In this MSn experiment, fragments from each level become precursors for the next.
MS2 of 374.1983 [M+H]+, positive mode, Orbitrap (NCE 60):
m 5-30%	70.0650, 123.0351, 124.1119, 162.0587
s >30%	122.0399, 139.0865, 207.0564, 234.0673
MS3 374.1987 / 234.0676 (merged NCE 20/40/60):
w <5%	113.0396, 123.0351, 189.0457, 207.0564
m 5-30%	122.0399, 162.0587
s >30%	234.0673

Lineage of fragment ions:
C19H25FN5O2+, minus C8H16N2 gives C11H9FN3O2+
1. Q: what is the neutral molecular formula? C19H24FN5O2
2. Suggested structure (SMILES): c1(F)ccc(N2N=C(C(=O)N3CCC(N4CCCC4)C3)CC2C(N)=O)cc1
